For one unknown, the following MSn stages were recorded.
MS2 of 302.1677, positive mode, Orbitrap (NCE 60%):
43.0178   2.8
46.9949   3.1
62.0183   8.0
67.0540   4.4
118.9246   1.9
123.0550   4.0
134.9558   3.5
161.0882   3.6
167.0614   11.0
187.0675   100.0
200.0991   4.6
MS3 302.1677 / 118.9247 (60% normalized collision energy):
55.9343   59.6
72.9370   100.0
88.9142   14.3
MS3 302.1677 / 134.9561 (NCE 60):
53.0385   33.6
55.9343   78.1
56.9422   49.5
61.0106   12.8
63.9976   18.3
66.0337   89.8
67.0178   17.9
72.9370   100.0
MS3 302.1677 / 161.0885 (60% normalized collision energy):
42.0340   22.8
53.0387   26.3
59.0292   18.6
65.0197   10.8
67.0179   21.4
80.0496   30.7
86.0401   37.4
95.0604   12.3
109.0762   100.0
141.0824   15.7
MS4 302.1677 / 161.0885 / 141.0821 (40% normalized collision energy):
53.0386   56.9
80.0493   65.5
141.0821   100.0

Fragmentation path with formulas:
C14H22F2N3O2+, minus C7H11NO2 gives C7H11F2N2+, minus FH gives C7H10FN2+
{"adduct": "[M+H]+", "formula": "C14H21F2N3O2", "smiles": "c1(C(=O)N(C)C2CCCOC2)c(C)nn(CC(F)F)c1C"}
